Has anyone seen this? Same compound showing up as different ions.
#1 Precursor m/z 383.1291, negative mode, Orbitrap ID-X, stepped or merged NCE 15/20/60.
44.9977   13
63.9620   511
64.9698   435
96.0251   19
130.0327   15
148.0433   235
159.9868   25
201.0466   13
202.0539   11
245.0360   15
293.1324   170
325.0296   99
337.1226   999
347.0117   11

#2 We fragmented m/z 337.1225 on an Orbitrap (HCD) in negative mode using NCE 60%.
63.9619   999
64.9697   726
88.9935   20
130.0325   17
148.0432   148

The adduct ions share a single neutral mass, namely 338.1309 from 383.1291 as [M+HCOO]-, 338.1298 from 337.1225 as [M-H]-.
formula: C16H22N2O4S
fragments: from the [M-H]- precursor, 148.0432 C5H10NO2S-; 64.9697 HO2S-; 63.9619 O2S-
smiles: O=C(O)C1CCCN(S(=O)(=O)N(Cc2ccccc2)C2CC2)C1
